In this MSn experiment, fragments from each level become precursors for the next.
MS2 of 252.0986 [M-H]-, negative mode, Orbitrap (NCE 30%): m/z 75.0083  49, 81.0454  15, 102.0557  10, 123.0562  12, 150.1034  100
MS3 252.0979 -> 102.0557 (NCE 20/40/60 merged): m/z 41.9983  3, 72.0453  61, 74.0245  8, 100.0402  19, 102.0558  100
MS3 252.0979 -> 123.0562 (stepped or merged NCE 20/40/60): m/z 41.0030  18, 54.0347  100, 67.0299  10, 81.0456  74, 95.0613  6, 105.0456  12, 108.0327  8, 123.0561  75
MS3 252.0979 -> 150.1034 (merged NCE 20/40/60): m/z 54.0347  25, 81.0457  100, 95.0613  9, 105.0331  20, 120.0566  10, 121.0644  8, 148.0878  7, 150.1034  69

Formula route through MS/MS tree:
C11H14N3O4- -(C7H6N2O2)-> C4H8NO2-
C11H14N3O4- -(C5H7NO3)-> C6H7N2O-
C11H14N3O4- -(C3H2O4)-> C8H12N3-
Deduce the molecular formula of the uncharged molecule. C11H15N3O4
Molecular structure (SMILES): CCN1C(=O)COC(C(=O)O)C1c1ccnn1C
